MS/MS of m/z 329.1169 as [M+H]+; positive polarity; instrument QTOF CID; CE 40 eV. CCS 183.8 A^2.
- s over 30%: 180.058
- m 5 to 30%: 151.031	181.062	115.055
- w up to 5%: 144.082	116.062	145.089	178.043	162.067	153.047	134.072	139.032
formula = C17H17ClN4O
groups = tertiary amine; benzene ring; pyrazole; aryl chloride
smiles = Cn1cc(-c2cc(CN3CCc4c(Cl)cccc4C3)on2)cn1
